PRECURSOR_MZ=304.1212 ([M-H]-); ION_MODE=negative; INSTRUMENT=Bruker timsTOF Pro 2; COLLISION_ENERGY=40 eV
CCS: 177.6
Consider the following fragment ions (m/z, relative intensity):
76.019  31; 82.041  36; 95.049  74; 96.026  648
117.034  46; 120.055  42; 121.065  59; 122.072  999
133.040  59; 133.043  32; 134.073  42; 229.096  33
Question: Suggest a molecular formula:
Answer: C14H16FN5O2
Question: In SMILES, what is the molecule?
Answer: Cc1n[nH]c(C2CCC(CNC(=O)c3ccncc3F)O2)n1
